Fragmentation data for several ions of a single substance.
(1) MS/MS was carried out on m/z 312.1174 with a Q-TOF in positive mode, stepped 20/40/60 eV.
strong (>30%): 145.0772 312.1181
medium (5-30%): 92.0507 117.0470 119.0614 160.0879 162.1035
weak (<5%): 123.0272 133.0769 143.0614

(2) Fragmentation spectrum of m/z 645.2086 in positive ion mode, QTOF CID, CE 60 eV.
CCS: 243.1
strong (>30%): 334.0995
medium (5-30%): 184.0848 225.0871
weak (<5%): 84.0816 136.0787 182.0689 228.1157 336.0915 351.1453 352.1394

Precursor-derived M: 311.1101 from 312.1174 as [M+H]+; 311.1097 from 645.2086 as [2M+Na]+.
{"formula": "C17H17N3OS", "fragments": "from the [2M+Na]+ precursor, 334.0995 C17H17N3NaOS+; 184.0848 C9H11N3Na+", "smiles": "Cc1cccc2nc(CNC(=O)CSc3ccccc3)cn12", "name": "N-({5-methylimidazo[1,2-a]pyridin-2-yl}methyl)-2-(phenylsulfanyl)acetamide"}
